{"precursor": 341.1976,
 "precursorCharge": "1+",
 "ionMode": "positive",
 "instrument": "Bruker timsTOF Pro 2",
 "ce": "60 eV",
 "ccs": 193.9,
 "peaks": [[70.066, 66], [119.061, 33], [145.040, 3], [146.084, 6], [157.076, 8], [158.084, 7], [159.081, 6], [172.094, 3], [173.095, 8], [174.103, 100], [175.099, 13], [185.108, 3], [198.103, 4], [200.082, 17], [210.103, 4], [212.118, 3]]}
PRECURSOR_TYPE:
[M+H]+
What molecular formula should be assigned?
C19H24N4O2
Name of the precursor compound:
1-butanoyl-N-[4-(5-methyl-1H-imidazol-2-yl)phenyl]pyrrolidine-2-carboxamide
Tentative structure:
CCCC(=O)N1CCCC1C(=O)Nc1ccc(-c2ncc(C)[nH]2)cc1
